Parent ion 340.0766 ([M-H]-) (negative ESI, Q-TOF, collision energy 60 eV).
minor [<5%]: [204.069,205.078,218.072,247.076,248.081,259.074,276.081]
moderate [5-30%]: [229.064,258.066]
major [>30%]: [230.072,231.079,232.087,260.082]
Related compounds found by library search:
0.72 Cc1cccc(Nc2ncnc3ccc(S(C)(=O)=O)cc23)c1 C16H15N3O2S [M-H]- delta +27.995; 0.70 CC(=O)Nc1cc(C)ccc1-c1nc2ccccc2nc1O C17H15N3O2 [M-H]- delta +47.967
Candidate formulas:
C17H15N3O3S (+1.4 ppm), C9H11F4N7O3 (-6.1 ppm), C14H17Cl2N5O (+8.4 ppm); 85 CHNOPSFCl formulas within 10 ppm
Molecular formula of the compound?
C17H15N3O3S
Product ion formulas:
260.082 C16H10N3O-, 232.087 C15H10N3-, 230.072 C15H8N3-
Structure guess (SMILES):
CS(=O)(=O)c1ccc2ncnc(Nc3ccc4c(c3)COC4)c2c1
